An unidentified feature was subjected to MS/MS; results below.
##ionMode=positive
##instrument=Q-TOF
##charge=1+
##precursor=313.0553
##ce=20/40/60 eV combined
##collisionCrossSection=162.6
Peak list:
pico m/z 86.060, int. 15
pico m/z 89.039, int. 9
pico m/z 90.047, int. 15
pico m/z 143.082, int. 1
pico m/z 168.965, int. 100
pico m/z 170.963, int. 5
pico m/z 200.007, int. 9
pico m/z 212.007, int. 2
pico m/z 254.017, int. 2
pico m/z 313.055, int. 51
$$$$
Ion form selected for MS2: [M+H]+. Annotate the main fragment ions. 168.965 C7H6Br+, 90.047 C7H6+, 86.060 C4H8NO+. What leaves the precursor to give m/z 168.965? C6H12N2O2. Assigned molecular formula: C13H17BrN2O2. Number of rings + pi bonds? 6. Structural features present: amide; secondary amine; benzene ring; morpholine; aryl bromide. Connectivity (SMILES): CN(Cc1ccccc1Br)C(=O)C1CNCCO1.
